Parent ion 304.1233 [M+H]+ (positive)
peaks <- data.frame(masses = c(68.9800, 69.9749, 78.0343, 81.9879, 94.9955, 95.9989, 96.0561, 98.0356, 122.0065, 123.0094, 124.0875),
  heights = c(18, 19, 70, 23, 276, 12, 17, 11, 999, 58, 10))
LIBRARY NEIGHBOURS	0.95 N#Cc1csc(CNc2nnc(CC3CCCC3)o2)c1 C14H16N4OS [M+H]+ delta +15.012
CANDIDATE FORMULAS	C10H20ClF2N3O3 (-0.3 ppm), C11H24ClFNO3P (-2.0 ppm), C14H17N5OS (+2.1 ppm), C8H20Cl2FN7 (+6.3 ppm); 35 CHNOPSFCl formulas within 10 ppm
FORMULA	C14H17N5OS
SMILES	CCn1cnnc1C1CN(Cc2ccc(C#N)s2)CCO1
INSTRUMENT	Bruker timsTOF Pro 2
COLLISION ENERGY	60 eV
CCS	170.8
